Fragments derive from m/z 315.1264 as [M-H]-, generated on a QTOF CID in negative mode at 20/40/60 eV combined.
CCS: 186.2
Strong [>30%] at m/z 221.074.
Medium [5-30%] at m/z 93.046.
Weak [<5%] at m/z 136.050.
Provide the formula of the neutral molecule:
C16H17FN4O2
Which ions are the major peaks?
221.074 C11H10FN2O2-
Compound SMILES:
NC(=O)C(CNC(=O)Nc1ccncc1)Cc1ccc(F)cc1
